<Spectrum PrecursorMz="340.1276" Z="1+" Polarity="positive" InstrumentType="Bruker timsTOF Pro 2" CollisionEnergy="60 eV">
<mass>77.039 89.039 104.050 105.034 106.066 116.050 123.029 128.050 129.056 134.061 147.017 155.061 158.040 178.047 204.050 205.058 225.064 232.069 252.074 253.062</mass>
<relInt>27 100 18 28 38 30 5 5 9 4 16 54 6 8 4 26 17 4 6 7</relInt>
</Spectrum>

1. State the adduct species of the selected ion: [M+H]+
2. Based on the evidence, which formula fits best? C16H16F3N3O2
3. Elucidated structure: CC1(NC(=O)c2ccc(Cn3ccc(C(F)(F)F)n3)cc2)COC1
